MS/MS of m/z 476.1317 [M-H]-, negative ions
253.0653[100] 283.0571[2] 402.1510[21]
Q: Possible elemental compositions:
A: C22H27N3O5S2 (-0.5 ppm), C21H32ClNO5S2 (-4.3 ppm), C16H23ClF2N9O2P (+4.4 ppm); 160 CHNOPSFCl formulas within 5 ppm
Q: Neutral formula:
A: C22H27N3O5S2
Q: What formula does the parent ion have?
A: C22H26N3O5S2-
Q: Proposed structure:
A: O=S1(=O)N=C(SCC(=O)NCc2cccc(OC)c2OC)N(CCCC)c2ccccc21
Q: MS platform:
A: Orbitrap ID-X
Q: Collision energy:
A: NCE 20
